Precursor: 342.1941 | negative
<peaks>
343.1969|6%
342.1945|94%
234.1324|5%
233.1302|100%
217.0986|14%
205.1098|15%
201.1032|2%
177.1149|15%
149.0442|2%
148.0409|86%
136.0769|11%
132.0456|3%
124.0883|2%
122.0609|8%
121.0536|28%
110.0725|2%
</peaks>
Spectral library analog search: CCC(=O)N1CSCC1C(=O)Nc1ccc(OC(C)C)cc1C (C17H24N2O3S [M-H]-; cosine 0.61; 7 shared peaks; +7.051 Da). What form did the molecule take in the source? [M-H]-. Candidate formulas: C18H25N5O2 (+1.6 ppm), C13H26ClN9 (+4.1 ppm), C13H25F4N5O (+5.4 ppm), C17H29NO6 (+5.5 ppm), C13H31FN3O4P (-6.5 ppm); 29 CHNOPSFCl formulas within 10 ppm. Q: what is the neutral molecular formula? C18H25N5O2. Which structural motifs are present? amide, methoxy, tertiary amine, benzene ring, pyrrolidine. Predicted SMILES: n1[nH]c(CC)nc1CN1CCCC1C(=O)Nc1cc(C)ccc1OC. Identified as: 1-[(5-ethyl-1H-1,2,4-triazol-3-yl)methyl]-N-(2-methoxy-5-methylphenyl)pyrrolidine-2-carboxamide. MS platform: Bruker timsTOF Pro 2. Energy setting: stepped 20/40/60 eV. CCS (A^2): 188.1.
